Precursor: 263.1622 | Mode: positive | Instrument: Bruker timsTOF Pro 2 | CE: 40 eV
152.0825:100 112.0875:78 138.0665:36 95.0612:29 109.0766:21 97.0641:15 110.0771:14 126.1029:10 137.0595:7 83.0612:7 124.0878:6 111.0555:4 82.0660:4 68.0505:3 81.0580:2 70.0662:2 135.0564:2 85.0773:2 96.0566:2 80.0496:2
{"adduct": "[M+H]+", "formula": "C12H18N6O", "fragments": "152.0825 C7H10N3O+, 138.0665 C6H8N3O+, 126.1029 C6H12N3+, 124.0878 C6H10N3+, 112.0875 C5H10N3+, 109.0766 C6H9N2+, 95.0612 C5H7N2+, 83.0612 C4H7N2+", "smiles": "Cc1nn(C)c(C)c1NC(=O)Nc1cc(C)n(C)n1"}
